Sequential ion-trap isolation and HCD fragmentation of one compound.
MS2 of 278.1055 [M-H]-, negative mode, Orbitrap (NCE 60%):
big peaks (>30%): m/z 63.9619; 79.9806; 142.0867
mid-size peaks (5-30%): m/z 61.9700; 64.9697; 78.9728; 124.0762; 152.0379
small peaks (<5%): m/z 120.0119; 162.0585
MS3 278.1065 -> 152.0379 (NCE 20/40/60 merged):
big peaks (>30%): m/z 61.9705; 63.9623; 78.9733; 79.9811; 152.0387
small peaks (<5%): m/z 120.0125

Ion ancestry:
C11H20NO5S- -(C7H10O2)-> C4H10NO3S-
Q: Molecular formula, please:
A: C11H21NO5S
Q: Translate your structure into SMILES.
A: COCC(C)S(=O)(=O)NC1CCC(C(=O)O)CC1
